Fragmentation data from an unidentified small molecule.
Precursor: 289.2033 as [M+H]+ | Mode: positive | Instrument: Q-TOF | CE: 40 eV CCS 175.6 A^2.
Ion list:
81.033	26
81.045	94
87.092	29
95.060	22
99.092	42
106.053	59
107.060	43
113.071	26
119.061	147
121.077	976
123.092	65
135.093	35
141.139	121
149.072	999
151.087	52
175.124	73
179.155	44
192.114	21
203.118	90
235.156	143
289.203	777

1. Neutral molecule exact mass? 288.1950
2. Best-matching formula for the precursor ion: C16H25N4O+
3. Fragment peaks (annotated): 235.156 C12H19N4O+; 203.118 C12H15N2O+; 175.124 C11H15N2+; 149.072 C8H9N2O+; 141.139 C8H17N2+; 121.077 C7H9N2+; 119.061 C7H7N2+; 81.045 C4H5N2+
4. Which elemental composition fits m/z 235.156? C12H19N4O+
5. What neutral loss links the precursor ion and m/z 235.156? C4H6
6. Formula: C16H24N4O
7. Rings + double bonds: 7
8. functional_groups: amide; tertiary amine; piperazine; imidazole
9. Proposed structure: O=C(C1CCCc2nccn21)N1CCN(CC2CC2)CC1
10. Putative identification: 1-(cyclopropylmethyl)-4-{5H,6H,7H,8H-imidazo[1,2-a]pyridine-5-carbonyl}piperazine
